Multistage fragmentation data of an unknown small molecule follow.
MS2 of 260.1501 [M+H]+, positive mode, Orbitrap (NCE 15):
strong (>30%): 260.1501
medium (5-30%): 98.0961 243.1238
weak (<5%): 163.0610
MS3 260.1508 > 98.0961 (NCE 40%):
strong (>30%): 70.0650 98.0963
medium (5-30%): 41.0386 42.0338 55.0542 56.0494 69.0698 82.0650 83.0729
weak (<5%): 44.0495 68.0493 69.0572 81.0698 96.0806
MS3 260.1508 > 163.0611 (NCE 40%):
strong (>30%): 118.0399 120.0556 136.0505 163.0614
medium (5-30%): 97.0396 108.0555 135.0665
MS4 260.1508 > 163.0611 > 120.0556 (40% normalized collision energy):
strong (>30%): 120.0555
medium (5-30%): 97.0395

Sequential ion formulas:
C13H18N5O+ -(C7H6N4O)-> C6H12N+
C13H18N5O+ -(C6H11N)-> C7H7N4O+ -(CHNO)-> C6H6N3+
- What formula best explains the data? C13H17N5O
- Any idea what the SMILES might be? N1CCCC(NC(=O)c2cnc3nccn3c2)C1C
